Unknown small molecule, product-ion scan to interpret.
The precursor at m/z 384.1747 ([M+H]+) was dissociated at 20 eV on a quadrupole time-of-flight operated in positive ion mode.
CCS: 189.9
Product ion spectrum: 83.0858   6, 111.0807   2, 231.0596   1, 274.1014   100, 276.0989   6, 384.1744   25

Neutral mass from [M+H]+: 384.1747 - 1.0073 = 383.1674 Da.
Mass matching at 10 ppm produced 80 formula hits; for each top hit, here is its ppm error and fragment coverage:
C19H19F2N7 +1.1 ppm, 100%
C15H24F3N3O5 +1.6 ppm, 100%
C21H25N3O2S +1.8 ppm, 100%
C13H21N9O5 +2.2 ppm, 100%
Coverage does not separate C21H25N3O2S from C19H19F2N7; the formula is C21H25N3O2S (+1.8 ppm, RDBE 11).
Fragment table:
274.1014 C14H16N3OS+, loss of C7H10O
83.0858 C6H11+, loss of C15H15N3O2S
Portions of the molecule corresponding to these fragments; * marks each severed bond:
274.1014 *N1CCN(C(=O)c2nc(-c3ccccc3)cs2)CC1
83.0858 *C1CCCCC1
Verdict: O=C(c1nc(-c2ccccc2)cs1)N1CCN(C(=O)C2CCCCC2)CC1 (formula C21H25N3O2S).
